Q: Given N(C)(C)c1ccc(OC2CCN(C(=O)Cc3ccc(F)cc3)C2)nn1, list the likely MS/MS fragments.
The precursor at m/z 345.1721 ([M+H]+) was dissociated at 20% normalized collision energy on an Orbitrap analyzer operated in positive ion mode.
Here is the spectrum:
S (>30%): [70.065 [C4H8N+]; 140.082 [C6H10N3O+]; 345.172 [C18H22FN4O2+]; 206.097 [C12H13FNO+]]
M (5-30%): [192.113 [C10H14N3O+]]
W (<5%): [209.140 [C10H17N4O+]]
